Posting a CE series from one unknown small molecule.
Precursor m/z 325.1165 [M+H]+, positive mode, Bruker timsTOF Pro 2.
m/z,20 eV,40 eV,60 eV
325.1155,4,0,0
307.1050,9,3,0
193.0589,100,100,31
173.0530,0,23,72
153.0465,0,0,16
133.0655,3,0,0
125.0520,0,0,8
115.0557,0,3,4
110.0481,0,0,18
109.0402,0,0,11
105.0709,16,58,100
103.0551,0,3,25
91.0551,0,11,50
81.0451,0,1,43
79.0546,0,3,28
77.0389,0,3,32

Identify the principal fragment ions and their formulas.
193.0589 C7H8F3N2O+, 109.0402 C5H5N2O+, 81.0451 C4H5N2+, 79.0546 C6H7+, 77.0389 C6H5+
So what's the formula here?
C16H15F3N2O2
Structure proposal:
O=C(CCc1ccccc1)Nc1cccn(CC(F)(F)F)c1=O
